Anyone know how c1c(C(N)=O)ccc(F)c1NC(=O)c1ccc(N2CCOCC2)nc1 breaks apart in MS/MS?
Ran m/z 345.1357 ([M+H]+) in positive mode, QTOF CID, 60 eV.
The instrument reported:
78.0349   25
86.0611   17 C4H8NO+
92.0505   25
110.0410   5 C6H5FN+
118.0533   6
119.0613   35
120.0454   14
133.0405   10
136.0764   27
138.0358   7 C7H5FNO+
147.0564   51
161.0713   5 C9H9N2O+
163.0877   6
164.0144   5 C8H3FNO2+
191.0823   100
235.0743   10
